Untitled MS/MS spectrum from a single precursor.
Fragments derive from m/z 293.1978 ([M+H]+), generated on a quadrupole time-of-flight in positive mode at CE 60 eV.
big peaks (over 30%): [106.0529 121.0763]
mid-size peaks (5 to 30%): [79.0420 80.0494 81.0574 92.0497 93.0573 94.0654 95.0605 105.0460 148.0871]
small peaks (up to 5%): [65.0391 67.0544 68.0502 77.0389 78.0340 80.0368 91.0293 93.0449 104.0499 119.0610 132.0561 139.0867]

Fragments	121.0763 C7H9N2+; 106.0529 C6H6N2+; 94.0654 C6H8N+; 93.0573 C6H7N+; 79.0420 C5H5N+
Formula	C15H24N4O2
Smiles	c1c(N(C)C)ccnc1C(=O)NC(CC)(C(N)=O)C(C)C
